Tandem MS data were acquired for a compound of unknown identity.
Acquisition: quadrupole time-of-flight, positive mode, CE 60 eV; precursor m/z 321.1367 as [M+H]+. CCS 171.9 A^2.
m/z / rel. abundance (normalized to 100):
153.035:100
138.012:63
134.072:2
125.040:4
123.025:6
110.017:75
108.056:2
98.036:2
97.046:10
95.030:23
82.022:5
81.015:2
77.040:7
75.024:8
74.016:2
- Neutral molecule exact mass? 320.1285
- Give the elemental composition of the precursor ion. C15H18FN4O3+
- Major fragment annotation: 153.035 C8H6FO2+, 125.040 C7H6FO+, 123.025 C7H4FO+, 97.046 C6H6F+, 95.030 C6H4F+, 82.022 C5H3F+
- Formula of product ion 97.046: C6H6F+
- Precursor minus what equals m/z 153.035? C7H12N4O
- Molecular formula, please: C15H17FN4O3
- Ring/double-bond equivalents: 9
- Functional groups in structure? amide, methoxy, benzene ring, aryl fluoride
- Canonical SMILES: COc1cccc(F)c1C(=O)NCC1CCC(c2ncn[nH]2)O1
